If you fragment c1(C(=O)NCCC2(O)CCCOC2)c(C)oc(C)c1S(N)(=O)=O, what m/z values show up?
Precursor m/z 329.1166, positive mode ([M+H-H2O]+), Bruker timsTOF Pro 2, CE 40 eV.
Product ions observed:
INTENSE [over 30%] at m/z 202.018.
MODERATE [5 to 30%] at m/z 204.012,184.009,139.040,138.032,128.108,111.081,110.061.
FAINT [up to 5%] at m/z 187.004,165.996,138.056,137.024,110.097,93.069,82.066,68.050.
CCS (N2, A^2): 168.0
